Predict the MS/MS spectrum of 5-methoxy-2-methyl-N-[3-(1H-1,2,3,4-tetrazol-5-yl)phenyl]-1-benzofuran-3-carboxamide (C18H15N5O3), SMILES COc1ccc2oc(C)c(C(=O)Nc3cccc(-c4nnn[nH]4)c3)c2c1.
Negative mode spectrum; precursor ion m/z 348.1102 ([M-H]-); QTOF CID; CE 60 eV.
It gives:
high: [93.035	121.029	146.037	231.069	232.077	234.058	248.073	258.056]
Ion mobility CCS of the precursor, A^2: 183.5
